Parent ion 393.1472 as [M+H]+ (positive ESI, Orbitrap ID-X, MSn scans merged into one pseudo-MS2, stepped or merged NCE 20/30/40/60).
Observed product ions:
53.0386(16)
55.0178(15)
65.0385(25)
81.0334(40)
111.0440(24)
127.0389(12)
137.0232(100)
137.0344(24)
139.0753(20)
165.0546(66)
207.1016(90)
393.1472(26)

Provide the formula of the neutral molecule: C19H24N2O5S
Fragment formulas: 207.1016 C12H15O3+; 165.0546 C9H9O3+; 139.0753 C8H11O2+
Which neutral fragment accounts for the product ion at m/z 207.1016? C7H10N2O2S
Substructure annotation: amide, aniline nitrogen, sulfonamide, benzene ring
Structure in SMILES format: CCCOc1ccc(C(=O)Nc2cccc(NS(C)(=O)=O)c2)cc1OCC
